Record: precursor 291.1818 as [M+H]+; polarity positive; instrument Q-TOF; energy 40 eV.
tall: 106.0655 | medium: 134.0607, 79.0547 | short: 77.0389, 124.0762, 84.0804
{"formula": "C15H22N4O2", "fragments": "134.0607 C8H8NO+, 106.0655 C7H8N+, 77.0389 C6H5+", "smiles": "CNC(=O)NC1CCN(C(=O)c2ncc(C)cc2C)CC1"}
